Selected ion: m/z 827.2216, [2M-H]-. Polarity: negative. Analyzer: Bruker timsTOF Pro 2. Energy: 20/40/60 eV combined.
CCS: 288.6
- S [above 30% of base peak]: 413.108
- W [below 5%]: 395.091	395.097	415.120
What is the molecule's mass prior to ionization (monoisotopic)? 414.1150
Identify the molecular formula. C23H18N4O2S
Structure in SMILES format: O=C1CCSc2ccc(C(=O)Nc3cccc(-c4nc5ccccc5[nH]4)c3)cc2N1
Give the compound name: N-[3-(1H-1,3-benzodiazol-2-yl)phenyl]-4-oxo-2,3,4,5-tetrahydro-1,5-benzothiazepine-7-carboxamide
